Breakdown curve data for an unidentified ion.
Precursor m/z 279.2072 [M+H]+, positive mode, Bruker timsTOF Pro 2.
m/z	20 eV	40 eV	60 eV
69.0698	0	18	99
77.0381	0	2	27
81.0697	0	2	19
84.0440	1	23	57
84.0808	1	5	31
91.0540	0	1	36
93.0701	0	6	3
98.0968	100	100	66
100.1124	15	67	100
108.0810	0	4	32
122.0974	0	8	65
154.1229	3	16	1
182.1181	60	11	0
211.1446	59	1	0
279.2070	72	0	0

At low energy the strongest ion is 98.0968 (C6H12N+), but at high energy 100.1124 (C6H14N+) outgrows it.
Exercise: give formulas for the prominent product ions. 211.1446 C11H19N2O2+, 182.1181 C10H16NO2+, 154.1229 C9H16NO+, 122.0974 C8H12N+, 108.0810 C7H10N+, 100.1124 C6H14N+, 98.0968 C6H12N+, 91.0540 C7H7+. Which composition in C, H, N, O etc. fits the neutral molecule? C16H26N2O2. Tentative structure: C=C(C)CN(CC)C(=O)C1CC(=O)N(C2CCCC2)C1. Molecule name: 1-cyclopentyl-N-ethyl-N-(2-methylprop-2-en-1-yl)-5-oxopyrrolidine-3-carboxamide.
